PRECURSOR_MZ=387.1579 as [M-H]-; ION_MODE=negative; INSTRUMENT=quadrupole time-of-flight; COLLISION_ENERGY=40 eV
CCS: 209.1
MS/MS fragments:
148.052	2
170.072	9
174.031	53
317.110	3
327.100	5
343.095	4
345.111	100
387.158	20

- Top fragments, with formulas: 345.111 C18H13N6O2-, 343.095 C18H11N6O2-, 327.100 C18H11N6O-, 174.031 C8H4N3O2-, 170.072 C10H8N3-
- What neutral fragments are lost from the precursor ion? C3H6 (propene) to 345.111
- State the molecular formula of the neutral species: C21H20N6O2
- Which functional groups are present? amide; aniline nitrogen; benzene ring; furan; pyrazole; pyrimidine
- Structure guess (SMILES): CC(C)n1nc(-c2ccco2)cc1NC(=O)c1ccc(Nc2ncccn2)cc1
- Name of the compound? N-[3-(furan-2-yl)-1-(propan-2-yl)-1H-pyrazol-5-yl]-4-[(pyrimidin-2-yl)amino]benzamide
